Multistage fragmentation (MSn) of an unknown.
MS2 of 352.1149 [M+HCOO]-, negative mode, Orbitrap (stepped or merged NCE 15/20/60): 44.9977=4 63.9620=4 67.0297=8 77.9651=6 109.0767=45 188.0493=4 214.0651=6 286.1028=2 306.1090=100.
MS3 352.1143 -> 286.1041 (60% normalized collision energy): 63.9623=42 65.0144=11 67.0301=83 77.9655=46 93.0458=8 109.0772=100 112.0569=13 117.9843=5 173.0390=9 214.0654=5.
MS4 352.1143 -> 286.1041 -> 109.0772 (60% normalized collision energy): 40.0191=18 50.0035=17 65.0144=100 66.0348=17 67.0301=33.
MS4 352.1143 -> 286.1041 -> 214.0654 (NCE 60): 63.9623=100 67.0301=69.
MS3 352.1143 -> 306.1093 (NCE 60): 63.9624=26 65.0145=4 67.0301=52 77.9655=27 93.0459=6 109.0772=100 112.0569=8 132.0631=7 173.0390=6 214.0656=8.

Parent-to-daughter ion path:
C13H20F2N3O4S- -(CH2O2)-> C12H18F2N3O2S-
Q: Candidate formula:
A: C12H19F2N3O2S
Q: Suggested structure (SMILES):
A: CC(C)n1cc(S(=O)(=O)NC2CCC(F)(F)CC2)cn1
